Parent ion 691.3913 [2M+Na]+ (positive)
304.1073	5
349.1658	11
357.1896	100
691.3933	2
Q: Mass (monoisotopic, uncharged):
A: 334.2005
Q: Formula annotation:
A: C17H26N4O3
Q: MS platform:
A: Bruker timsTOF Pro 2
Q: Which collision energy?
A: stepped 20/40/60 eV
Q: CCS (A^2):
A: 265.0
